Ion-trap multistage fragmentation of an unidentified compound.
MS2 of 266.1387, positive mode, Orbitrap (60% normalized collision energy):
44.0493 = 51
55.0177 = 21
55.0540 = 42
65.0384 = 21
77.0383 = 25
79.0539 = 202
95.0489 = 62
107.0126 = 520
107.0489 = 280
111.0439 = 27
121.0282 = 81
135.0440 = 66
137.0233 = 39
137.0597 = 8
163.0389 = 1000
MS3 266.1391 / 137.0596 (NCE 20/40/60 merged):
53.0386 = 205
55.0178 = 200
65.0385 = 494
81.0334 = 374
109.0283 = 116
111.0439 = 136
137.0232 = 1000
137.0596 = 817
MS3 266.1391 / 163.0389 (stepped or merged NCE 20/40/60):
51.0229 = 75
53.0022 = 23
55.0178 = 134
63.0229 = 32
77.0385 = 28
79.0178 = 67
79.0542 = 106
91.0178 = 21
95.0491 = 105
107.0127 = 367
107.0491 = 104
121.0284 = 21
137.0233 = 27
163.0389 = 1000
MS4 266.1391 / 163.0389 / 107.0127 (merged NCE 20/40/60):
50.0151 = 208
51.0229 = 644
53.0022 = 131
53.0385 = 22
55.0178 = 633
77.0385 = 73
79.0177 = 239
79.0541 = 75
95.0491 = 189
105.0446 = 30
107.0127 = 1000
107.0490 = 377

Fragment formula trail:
C14H20NO4+, minus C6H11NO2 gives C8H9O2+
C14H20NO4+, minus C5H13NO gives C9H7O3+, minus C3H4O gives C6H3O2+
Q: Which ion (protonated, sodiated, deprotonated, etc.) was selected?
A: [M+H]+
Q: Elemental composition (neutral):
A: C14H19NO4
Q: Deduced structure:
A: CC(O)CCN(C)C(=O)c1cccc2c1OCCO2
